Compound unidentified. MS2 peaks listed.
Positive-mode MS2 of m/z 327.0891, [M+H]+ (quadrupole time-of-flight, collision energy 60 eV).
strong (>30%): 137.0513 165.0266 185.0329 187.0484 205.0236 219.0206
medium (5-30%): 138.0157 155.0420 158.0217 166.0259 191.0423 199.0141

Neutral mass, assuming [M+H]+: 327.0891 - 1.0073 = 326.0818 Da.
There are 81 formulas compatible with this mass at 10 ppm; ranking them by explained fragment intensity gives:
C9H11FN10OS -1.2 ppm, 100%
C14H13F3N4S +1.6 ppm, 100%
C10H12FN8O2P +4.1 ppm, 100%
C12H15F4N2O2P +3.4 ppm, 97%
Parsimony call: C14H13F3N4S (+1.6 ppm, RDBE 9) beats C9H11FN10OS, which covers the fragments equally but needs more heteroatom kinds.
Subformula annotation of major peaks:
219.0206 C8H6F3N2S+, loss of C6H8N2
205.0236 C10H6FN2S+, loss of C4H8F2N2
199.0141 C8H5F2N2S+, loss of C6H9FN2
187.0484 C8H6F3N2+, loss of C6H8N2S
185.0329 C8H4F3N2+, loss of C6H10N2S
165.0266 C8H3F2N2+, loss of C6H11FN2S
158.0217 C7H3F3N+, loss of C7H11N3S
138.0157 C7H2F2N+, loss of C7H12FN3S
Cleavage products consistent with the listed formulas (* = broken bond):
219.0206 *Sc1nc(C)cc(C(F)(F)F)c1C#N
187.0484 *c1nc(C)cc(C(F)(F)F)c1C#N
185.0329 *c1nc(C)cc(C(F)(F)F)c1C#N
158.0217 *c1nc(C)cc(C(F)(F)F)c1*
This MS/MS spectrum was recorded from Cc1cc(C(F)(F)F)c(C#N)c(SCCn2ccnc2C)n1, which has the formula C14H13F3N4S.
